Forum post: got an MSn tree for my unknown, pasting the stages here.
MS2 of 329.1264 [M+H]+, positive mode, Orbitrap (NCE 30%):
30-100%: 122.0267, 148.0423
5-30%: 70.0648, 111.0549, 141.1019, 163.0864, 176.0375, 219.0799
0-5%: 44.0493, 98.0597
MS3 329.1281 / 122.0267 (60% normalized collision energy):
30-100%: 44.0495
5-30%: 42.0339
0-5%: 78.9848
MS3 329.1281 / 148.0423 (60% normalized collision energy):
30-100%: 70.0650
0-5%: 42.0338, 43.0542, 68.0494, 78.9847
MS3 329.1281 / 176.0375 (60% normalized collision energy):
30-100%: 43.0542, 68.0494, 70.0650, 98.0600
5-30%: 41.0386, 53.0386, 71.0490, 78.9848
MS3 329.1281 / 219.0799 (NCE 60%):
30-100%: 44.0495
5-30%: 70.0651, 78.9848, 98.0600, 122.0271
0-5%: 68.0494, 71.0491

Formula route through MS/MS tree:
C13H21N4O4S+, minus C10H13N3O2 gives C3H8NO2S+
C13H21N4O4S+, minus C7H11N3O gives C6H10NO3S+
C13H21N4O4S+, minus C5H6N2O gives C8H15N2O3S+
What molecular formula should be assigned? C13H20N4O4S. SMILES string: N(C)(CC(=O)N1CCC(Oc2ccc(C)nn2)C1)S(C)(=O)=O.
